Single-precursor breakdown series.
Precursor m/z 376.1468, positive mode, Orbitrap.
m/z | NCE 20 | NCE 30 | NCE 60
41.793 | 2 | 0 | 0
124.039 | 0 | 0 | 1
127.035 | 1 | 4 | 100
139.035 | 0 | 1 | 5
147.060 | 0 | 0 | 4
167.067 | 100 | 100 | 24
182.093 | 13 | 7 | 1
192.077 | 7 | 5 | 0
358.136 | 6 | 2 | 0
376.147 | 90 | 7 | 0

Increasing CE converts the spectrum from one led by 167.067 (C10H9F2+) to one led by 127.035 (C7H5F2+).
Give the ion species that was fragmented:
[M+H]+
Peak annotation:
182.093 C8H12N3O2+, 167.067 C10H9F2+, 127.035 C7H5F2+
So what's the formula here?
C19H19F2N3O3
What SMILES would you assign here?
O=C(NCc1nc2c(c(=O)[nH]1)COCC2)C1(c2c(F)cccc2F)CCC1
